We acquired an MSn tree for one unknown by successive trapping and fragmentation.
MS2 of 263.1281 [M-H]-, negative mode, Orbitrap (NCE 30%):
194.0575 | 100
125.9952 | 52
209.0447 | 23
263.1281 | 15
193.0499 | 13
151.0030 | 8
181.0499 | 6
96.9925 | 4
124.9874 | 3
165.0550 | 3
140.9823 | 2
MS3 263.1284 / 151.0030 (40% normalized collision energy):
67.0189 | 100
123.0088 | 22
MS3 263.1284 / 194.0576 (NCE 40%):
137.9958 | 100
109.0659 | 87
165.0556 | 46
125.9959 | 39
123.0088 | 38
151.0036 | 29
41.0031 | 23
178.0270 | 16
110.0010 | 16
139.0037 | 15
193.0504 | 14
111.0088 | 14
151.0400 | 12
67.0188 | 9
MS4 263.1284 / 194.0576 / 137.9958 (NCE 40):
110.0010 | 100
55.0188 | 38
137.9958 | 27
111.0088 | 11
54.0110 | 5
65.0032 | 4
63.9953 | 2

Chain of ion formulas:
C15H19O4-, minus C8H16 gives C7H3O4-
C15H19O4-, minus C5H9 gives C10H10O4-, minus C4H8 gives C6H2O4-
Q: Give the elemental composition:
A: C15H20O4
Q: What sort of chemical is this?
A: Organic acids and derivatives / Vinylogous acids
Q: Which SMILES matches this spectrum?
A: CC(C)=CCC1(CC=C(C)C)C(=O)C(O)=C(O)C1=O
Q: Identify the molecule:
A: hulupinic acid
